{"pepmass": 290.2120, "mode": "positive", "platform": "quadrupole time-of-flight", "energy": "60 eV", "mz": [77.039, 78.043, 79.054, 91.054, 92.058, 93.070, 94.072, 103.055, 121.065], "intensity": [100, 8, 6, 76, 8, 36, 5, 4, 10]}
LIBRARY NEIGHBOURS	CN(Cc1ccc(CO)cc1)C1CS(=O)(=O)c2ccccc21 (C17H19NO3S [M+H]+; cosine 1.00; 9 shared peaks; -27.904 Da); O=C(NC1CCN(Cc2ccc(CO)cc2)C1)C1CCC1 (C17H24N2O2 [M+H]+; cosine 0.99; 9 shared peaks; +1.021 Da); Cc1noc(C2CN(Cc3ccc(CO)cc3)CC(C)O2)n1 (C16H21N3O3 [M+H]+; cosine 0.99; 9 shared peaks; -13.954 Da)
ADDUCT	[M+H]+
NEUTRAL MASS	289.2042
FORMULA	C18H27NO2
SMILES	OCc1ccc(CN2CCCC2C2CCCCC2O)cc1
NAME	2-(1-{[4-(hydroxymethyl)phenyl]methyl}pyrrolidin-2-yl)cyclohexan-1-ol
